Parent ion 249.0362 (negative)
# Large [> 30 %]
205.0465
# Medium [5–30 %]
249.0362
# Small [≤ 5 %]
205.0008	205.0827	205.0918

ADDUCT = [M-H]-
NEUTRAL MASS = 250.0442
CANDIDATE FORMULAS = C8H9ClF2N4O (+0.7 ppm), C13H8F2O3 (-2.7 ppm), C6H5F3N6O2 (+3.5 ppm); 15 CHNOPSFCl formulas within 5 ppm
FORMULA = C13H8F2O3
FRAGMENTS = 205.0465 C12H7F2O-
NEUTRAL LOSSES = CO2 (carbon dioxide) to 205.0465
NAME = diflunisal
SMILES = O=C(O)c1cc(-c2ccc(F)cc2F)ccc1O
INSTRUMENT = Orbitrap ID-X
COLLISION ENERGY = NCE 30
